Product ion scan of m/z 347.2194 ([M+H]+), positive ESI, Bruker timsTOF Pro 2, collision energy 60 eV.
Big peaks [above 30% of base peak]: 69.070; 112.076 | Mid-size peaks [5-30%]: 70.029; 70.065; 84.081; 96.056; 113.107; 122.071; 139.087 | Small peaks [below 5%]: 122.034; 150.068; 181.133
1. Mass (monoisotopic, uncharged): 346.2117
2. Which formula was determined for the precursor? C17H27N6O2+
3. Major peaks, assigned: 139.087 C7H11N2O+; 122.071 C6H8N3+; 112.076 C6H10NO+; 96.056 C4H6N3+; 84.081 C5H10N+; 70.065 C4H8N+; 70.029 C3H4NO+; 69.070 C5H9+
4. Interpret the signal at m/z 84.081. C5H10N+
5. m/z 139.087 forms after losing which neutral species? C10H16N4O
6. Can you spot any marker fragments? 84.081 = tetrahydropyridinium (piperidine type)
7. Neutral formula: C17H26N6O2
8. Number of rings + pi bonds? 8
9. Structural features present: amide, tertiary amine, urea, piperidine, piperazine, pyrimidine
10. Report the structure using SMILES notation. CC(C(=O)Nc1ncccn1)N1CCN(C(=O)N2CCCCC2)CC1
